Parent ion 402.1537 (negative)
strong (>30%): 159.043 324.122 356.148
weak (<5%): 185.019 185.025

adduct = [M+HCOO]-
formula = C18H22F3NO3
smiles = FC(F)(F)c1ccc(CC(=O)NCC2(C(=O)OC)CCCCC2)cc1
name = methyl 1-({2-[4-(trifluoromethyl)phenyl]acetamido}methyl)cyclohexane-1-carboxylate
instrument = Bruker timsTOF Pro 2
collision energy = stepped 20/40/60 eV
ccs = 190.6
